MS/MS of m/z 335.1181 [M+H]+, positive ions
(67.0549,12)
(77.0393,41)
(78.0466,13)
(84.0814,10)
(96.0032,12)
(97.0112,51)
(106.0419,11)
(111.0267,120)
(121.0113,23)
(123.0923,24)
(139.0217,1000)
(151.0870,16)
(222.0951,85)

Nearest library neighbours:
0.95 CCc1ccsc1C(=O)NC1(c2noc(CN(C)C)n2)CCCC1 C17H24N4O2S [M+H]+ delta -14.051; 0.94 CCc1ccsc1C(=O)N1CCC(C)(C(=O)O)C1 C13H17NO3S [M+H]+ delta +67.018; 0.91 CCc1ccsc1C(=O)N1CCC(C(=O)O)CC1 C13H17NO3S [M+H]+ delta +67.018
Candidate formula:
C15H18N4O3S
Major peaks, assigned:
222.0951 C12H16NOS+; 139.0217 C7H7OS+; 111.0267 C6H7S+
Compound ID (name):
1-[1-(3-ethylthiophene-2-carbonyl)piperidin-3-yl]-1H-1,2,3-triazole-4-carboxylic acid
Inferred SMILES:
CCc1ccsc1C(=O)N1CCCC(n2cc(C(=O)O)nn2)C1
Which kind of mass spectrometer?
Bruker timsTOF Pro 2
Energy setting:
stepped 20/40/60 eV
Collision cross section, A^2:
176.8
